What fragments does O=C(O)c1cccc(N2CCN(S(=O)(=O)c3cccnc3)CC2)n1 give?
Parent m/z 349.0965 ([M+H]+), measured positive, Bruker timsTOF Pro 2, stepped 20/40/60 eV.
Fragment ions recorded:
78.035 (0.08) C5H4N+; 93.046 (0.16) C5H5N2+; 119.061 (0.18) C7H7N2+; 121.040 (0.08) C6H5N2O+; 131.060 (0.08) C8H7N2+; 133.074 (0.20); 144.012 (0.11) C5H6NO2S+; 160.087 (0.54) C9H10N3+; 276.081 (0.42); 303.092 (0.96) C14H15N4O2S+; 331.087 (0.31) C15H15N4O3S+; 349.098 (1.00) C15H17N4O4S+
Ion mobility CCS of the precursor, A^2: 177.2
